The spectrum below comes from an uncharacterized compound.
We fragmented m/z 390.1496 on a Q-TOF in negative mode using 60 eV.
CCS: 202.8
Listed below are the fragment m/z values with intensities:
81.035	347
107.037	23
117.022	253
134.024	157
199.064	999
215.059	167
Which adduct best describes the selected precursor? [M-H]-. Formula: C19H25N3O4S. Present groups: amide; tertiary amine; sulfonamide; benzene ring; piperidine; furan. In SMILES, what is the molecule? Cc1ccc(C(=O)Nc2ccc(S(=O)(=O)N(C)C3CCN(C)CC3)cc2)o1.
